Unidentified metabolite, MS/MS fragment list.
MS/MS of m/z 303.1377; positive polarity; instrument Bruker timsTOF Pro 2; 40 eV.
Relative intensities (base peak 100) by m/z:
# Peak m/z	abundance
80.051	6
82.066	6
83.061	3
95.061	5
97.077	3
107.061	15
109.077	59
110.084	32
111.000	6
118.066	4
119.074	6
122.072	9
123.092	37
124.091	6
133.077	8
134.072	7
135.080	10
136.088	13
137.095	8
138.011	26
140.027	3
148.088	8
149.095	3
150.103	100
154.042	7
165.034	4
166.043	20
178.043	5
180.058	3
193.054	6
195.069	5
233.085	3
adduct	[M+H]+
neutral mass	302.1298
precursor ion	C16H20ClN4+
fragments	166.043 C9H9ClN+; 150.103 C8H12N3+; 138.011 C7H5ClN+; 136.088 C7H10N3+; 135.080 C7H9N3+; 122.072 C6H8N3+; 109.077 C6H9N2+; 107.061 C6H7N2+
formula	C16H19ClN4
rdbe	9
groups	aniline nitrogen, benzene ring, piperazine, aryl chloride
name	3-[4-(3-chlorophenyl)piperazin-1-yl]-2,5-dimethylpyrazine
smiles	Cc1cnc(C)c(N2CCN(c3cccc(Cl)c3)CC2)n1
